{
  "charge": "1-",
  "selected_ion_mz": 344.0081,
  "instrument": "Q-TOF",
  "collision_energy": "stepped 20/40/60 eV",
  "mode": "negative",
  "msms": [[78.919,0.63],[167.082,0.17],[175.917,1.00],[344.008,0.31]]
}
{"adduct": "[M-H]-", "formula": "C12H16BrN3O2S", "smiles": "CCN1CCCC(NC(=O)Nc2cscc2Br)C1=O"}
